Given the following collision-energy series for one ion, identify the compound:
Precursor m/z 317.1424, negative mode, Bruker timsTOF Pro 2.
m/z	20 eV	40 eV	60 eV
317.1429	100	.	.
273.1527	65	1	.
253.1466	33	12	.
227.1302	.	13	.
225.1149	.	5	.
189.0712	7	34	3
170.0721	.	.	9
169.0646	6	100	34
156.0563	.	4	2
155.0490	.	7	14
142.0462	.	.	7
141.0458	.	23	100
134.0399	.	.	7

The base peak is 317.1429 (C16H18FN4O2-) when the collision energy is low and 141.0458 (C9H5N2-) when it is high.
{"adduct": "[M-H]-", "formula": "C16H19FN4O2", "smiles": "CCC(C(=O)O)N1CCn2c(Cc3ccccc3F)nnc2C1", "name": "2-{3-[(2-fluorophenyl)methyl]-5H,6H,7H,8H-[1,2,4]triazolo[4,3-a]pyrazin-7-yl}butanoic acid"}
